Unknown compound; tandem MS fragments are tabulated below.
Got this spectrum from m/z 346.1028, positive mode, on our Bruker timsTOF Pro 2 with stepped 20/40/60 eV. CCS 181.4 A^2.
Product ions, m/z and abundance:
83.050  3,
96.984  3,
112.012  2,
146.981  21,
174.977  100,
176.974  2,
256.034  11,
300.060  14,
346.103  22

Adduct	[M+H]+
Formula	C16H18ClF2NO3
Groups	ester; amide; benzene ring; piperidine; aryl fluoride; aryl chloride
Smiles	CCOC(=O)CC1CCN(C(=O)c2cc(F)c(Cl)cc2F)CC1
